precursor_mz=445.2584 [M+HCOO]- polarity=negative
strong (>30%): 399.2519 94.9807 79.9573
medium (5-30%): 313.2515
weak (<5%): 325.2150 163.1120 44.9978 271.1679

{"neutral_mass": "400.2614", "candidate_formulas": "C19H37N4O3P (-0.3 ppm), C15H34F2N6O4 (-1.9 ppm), C23H38F2OS (-2.4 ppm), C25H36O4 (-2.9 ppm), C12H34FN10O2P (+3.5 ppm); 20 CHNOPSFCl formulas within 5 ppm", "formula": "C25H36O4", "fragments": "399.2519 C25H35O4-, 313.2515 C22H33O-", "rdbe": "8", "class": "Lipids and lipid-like molecules > Steroids and steroid derivatives > Steroid acids", "smiles": "CC(C(=O)O)C1CCC2(C)C3C(=O)C=C4C(CCC(=O)C4(C)C)C3(C)CCC12C", "instrument": "Orbitrap ID-X, MSn scans merged into one pseudo-MS2", "collision_energy": "merged NCE 15/20/40/60"}
